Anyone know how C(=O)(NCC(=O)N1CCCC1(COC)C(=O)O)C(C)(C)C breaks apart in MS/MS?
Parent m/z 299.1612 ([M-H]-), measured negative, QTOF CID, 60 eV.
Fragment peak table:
80.050 100
140.072 97
96.082 81
82.067 67
CCS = 171.4
